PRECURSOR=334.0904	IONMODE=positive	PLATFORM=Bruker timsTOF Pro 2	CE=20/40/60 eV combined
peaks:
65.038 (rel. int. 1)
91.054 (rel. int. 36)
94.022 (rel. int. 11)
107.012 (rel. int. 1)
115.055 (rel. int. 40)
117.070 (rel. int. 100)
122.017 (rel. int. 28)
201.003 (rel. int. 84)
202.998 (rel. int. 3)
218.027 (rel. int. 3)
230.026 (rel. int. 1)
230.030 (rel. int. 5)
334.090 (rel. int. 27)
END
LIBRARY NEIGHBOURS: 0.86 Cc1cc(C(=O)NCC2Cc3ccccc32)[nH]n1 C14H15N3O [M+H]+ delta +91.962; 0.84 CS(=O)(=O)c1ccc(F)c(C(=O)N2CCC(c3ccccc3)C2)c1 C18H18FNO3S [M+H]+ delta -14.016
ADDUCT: [M+H]+
FORMULA: C17H16FNO3S
DIAGNOSTIC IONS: 91.054 = benzyl/tropylium
RDBE: 10
SMILES: CS(=O)(=O)c1ccc(F)c(C(=O)NCC2Cc3ccccc32)c1
